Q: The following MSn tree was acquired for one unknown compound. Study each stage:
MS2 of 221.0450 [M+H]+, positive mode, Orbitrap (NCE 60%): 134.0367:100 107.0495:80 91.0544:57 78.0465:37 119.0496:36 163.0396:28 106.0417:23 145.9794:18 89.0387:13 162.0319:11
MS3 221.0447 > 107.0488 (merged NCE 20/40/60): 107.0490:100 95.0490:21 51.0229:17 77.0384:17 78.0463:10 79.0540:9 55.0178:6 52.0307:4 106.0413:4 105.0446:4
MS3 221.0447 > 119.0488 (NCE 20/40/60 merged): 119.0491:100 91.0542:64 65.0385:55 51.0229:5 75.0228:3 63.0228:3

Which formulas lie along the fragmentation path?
C11H9O5+ -(C3H2O4)-> C8H7O+
Question: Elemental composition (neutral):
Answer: C11H8O5
Question: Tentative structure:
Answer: O=C(O)COc1ccc2ccc(=O)oc2c1
